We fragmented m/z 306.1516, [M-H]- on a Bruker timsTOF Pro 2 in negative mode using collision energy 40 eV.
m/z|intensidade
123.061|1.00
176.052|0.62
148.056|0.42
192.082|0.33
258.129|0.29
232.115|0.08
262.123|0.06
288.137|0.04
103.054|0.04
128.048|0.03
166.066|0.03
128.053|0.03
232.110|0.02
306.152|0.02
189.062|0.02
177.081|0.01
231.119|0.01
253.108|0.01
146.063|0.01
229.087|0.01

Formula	C17H22FNO3
Smiles	Cc1cc(F)cc(C)c1C(=O)NC1CC(O)C12CCOCC2
